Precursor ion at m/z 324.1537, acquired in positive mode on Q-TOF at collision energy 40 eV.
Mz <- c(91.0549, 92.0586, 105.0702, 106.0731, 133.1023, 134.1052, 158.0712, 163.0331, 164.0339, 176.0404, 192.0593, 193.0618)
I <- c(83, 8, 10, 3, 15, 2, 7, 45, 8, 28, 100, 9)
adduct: [M+H]+
formula: C19H21N3S
smiles: CCC(C)(NCc1cnc(-c2cccnc2)s1)c1ccccc1
